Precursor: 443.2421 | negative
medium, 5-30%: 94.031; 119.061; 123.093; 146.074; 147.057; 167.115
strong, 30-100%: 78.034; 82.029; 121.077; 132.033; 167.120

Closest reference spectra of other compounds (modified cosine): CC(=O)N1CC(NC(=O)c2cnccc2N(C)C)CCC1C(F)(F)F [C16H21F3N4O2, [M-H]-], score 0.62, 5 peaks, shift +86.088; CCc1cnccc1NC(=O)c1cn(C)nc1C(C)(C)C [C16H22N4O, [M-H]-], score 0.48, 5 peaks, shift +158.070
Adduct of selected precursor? [M+HCOO]-
Formula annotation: C21H30N6O2
Which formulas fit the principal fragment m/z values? 167.120 C9H15N2O-; 147.057 C8H7N2O-; 146.074 C8H8N3-; 121.077 C7H9N2-; 119.061 C7H7N2-; 94.031 C5H4NO-; 82.029 C4H4NO-; 78.034 C5H4N-
Notes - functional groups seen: lactam, urea, pyridine, pyrazole
Q: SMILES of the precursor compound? CC(NC(=O)NCC1CC(=O)N(C(C)(C)C)C1c1cnn(C)c1)c1cccnc1
Instrument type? Bruker timsTOF Pro 2
Collision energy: 60 eV
Collision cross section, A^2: 214.3
